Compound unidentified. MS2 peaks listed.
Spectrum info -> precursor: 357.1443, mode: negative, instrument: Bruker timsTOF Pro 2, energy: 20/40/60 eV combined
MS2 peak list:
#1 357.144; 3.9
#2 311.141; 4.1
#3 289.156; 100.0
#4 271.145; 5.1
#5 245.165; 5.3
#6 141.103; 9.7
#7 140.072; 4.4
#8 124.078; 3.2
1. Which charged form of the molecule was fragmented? [M-H]-
2. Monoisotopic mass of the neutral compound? 358.1529
3. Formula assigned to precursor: C19H21N2O5-
4. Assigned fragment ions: 311.141 C18H19N2O3-; 289.156 C16H21N2O3-; 271.145 C16H19N2O2-; 245.165 C15H21N2O-; 141.103 C7H13N2O-; 140.072 C7H10NO2-; 124.078 C7H10NO-
5. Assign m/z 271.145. C16H19N2O2-
6. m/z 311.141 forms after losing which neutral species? CH2O2
7. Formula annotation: C19H22N2O5
8. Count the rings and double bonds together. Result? 10
9. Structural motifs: amide; lactam; methoxy; benzene ring; furan
10. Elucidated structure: COc1cccc2cc(C(=O)NC3CCN(C4CCOCC4)C3=O)oc12
